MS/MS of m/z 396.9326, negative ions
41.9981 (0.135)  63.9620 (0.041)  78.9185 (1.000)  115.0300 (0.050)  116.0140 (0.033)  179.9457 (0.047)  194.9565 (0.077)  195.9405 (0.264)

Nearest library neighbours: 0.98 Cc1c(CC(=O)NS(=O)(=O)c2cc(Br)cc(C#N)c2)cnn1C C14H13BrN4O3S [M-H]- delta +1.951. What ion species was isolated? [M-H]-. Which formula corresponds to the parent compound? C14H11BrN2O3S2. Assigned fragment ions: 179.9457 C7H3BrN-, 78.9185 Br-, 63.9620 O2S-, 41.9981 CNO-. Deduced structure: c1c(C#N)cc(Br)cc1S(=O)(=O)NC(=O)Cc1ccsc1C. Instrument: Orbitrap ID-X. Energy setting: NCE 60.
